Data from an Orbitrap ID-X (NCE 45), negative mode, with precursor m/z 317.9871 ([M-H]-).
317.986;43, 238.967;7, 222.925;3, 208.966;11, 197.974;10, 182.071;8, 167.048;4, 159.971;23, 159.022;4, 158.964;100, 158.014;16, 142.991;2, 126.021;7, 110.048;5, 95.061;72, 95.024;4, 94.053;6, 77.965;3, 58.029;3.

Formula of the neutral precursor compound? C11H11Cl2N3O2S. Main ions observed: 159.971 C6H4Cl2N-, 158.964 C6H3Cl2N-, 95.061 C5H7N2-, 94.053 C5H6N2-. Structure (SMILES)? Cc1nn(C)cc1S(=O)(=O)Nc1ccc(Cl)c(Cl)c1.
